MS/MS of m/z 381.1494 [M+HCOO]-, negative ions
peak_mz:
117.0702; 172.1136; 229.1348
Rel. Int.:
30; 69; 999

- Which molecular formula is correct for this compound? C17H24N2O3S
- Key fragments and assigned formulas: 229.1348 C14H17N2O-; 172.1136 C12H14N-
- Fragment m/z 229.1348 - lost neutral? C4H8O4S
- What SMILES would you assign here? c1cccc2c1C1(CC2)CC1CNC(=O)N(C)CCS(C)(=O)=O
- Substance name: 1-({2',3'-dihydrospiro[cyclopropane-1,1'-inden]-3-yl}methyl)-3-(2-methanesulfonylethyl)-3-methylurea
- Instrument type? Bruker timsTOF Pro 2
- Collision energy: 20 eV
- Collision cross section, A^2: 191.3
